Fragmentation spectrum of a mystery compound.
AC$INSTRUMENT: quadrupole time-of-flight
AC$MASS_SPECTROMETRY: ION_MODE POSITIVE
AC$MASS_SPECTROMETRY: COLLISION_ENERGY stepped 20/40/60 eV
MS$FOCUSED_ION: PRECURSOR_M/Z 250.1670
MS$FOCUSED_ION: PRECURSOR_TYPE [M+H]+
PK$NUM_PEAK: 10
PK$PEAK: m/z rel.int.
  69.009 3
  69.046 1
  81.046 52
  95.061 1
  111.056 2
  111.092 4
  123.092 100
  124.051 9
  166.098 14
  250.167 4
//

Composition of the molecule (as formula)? C12H19N5O
Translate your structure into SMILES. CCCn1cc(CNc2nc(C(C)C)no2)cn1
